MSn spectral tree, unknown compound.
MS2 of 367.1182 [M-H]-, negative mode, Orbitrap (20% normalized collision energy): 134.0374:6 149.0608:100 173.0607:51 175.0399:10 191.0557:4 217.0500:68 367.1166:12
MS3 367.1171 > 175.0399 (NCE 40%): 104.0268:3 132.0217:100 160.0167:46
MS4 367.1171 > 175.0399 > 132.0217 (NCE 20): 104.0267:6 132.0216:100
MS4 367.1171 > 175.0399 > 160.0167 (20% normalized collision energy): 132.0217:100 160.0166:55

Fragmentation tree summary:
C21H19O6- -(C11H12O3)-> C10H7O3- -(C2H3O)-> C8H4O2-
C21H19O6- -(C11H12O3)-> C10H7O3- -(CH3)-> C9H4O3-
1. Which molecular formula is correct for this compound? C21H20O6
2. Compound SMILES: COc1cc(C=CC(=O)C=C(O)C=Cc2ccc(O)c(OC)c2)ccc1O
3. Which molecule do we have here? (1E,4Z,6E)-5-hydroxy-1,7-bis(4-hydroxy-3-methoxyphenyl)hepta-1,4,6-trien-3-one
4. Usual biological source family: Zingiberaceae
